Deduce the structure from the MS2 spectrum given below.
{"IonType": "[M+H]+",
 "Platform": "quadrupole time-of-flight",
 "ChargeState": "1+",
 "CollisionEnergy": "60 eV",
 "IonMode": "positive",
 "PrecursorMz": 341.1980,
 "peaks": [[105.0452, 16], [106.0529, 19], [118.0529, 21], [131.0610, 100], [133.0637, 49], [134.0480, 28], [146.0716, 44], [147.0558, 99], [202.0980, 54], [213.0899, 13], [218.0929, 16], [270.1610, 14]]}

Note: [M+H]+ assumed; M = 341.1980 - 1.0073 = 340.1907 Da.
Taking C19H24N4O2 from the 37 candidates at 10 ppm (+2.3 ppm error, RDBE 10).
What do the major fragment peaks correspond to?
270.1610 C16H20N3O+, loss of C3H5NO
202.0980 C11H12N3O+, loss of C8H13NO
147.0558 C8H7N2O+, loss of C11H18N2O
146.0716 C8H8N3+, loss of C11H17NO2
134.0480 C7H6N2O+, loss of C12H19N2O
131.0610 C8H7N2+, loss of C11H18N2O2
118.0529 C7H6N2+, loss of C12H19N2O2
106.0529 C6H6N2+, loss of C13H19N2O2
105.0452 C6H5N2+, loss of C13H20N2O2
Which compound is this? rac-1-(4-{5-[(1R,2R)-2-(2-methylpropyl)cyclopropyl]-1,2,4-oxadiazol-3-yl}phenyl)-1,3-diazinan-2-one, C19H24N4O2, SMILES CC(C)CC1CC1c1nc(-c2ccc(N3CCCNC3=O)cc2)no1.
Stereochemistry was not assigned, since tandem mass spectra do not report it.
